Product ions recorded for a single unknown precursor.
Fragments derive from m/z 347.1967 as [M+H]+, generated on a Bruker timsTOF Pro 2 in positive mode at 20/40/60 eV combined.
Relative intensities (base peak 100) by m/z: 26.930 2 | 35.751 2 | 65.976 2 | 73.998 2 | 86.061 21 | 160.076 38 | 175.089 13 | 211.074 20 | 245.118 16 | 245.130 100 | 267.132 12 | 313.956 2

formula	C19H26N2O4
smiles	CC1CC(=O)NCCN1C(=O)c1ccccc1COC1CCOCC1
